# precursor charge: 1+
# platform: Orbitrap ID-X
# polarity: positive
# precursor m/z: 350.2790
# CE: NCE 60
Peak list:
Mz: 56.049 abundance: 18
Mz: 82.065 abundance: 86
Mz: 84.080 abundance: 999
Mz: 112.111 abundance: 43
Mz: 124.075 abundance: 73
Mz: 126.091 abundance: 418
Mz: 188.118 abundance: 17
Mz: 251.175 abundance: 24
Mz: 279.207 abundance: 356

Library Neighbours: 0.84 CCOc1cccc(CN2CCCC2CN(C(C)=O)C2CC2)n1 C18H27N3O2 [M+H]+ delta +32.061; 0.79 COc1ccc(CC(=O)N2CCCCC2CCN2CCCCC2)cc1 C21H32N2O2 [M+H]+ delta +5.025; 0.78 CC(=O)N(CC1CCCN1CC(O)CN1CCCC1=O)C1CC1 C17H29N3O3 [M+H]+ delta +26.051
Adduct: [M+H]+
Candidate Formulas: C13H32FN9O (+1.0 ppm), C15H36ClN7 (-1.0 ppm), C20H35N3O2 (-3.4 ppm), C18H34F3N3 (+3.6 ppm), C16H31N9 (+4.2 ppm)
Formula: C20H35N3O2
Name: 2-(1-ACETYLPIPERIDIN-4-YL)-1-{2-[2-(PYRROLIDIN-1-YL)ETHYL]PIPERIDIN-1-YL}ETHAN-1-ONE
Smiles: C1CCCN1CCC1CCCCN1C(=O)CC1CCN(C(C)=O)CC1
